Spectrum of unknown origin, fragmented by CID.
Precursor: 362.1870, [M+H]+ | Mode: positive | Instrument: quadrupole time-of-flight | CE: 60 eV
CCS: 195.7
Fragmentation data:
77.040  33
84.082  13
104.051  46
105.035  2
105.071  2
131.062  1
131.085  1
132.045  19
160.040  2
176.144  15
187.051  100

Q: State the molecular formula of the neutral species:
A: C22H23N3O2
Q: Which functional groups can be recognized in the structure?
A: amide; phenol; benzene ring; piperidine; pyrazole
Q: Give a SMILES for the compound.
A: Cc1ccccc1C1CCN(C(=O)c2nn(-c3ccccc3)cc2O)CC1
Q: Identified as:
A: 3-[4-(2-methylphenyl)piperidine-1-carbonyl]-1-phenyl-1H-pyrazol-4-ol
